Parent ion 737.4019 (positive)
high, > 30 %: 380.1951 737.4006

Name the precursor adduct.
[2M+Na]+
What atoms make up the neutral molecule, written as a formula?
C20H27N3O3
MS2 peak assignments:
380.1951 C20H27N3NaO3+
Instrument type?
Bruker timsTOF Pro 2
Energy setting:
20 eV
CCS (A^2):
278.0
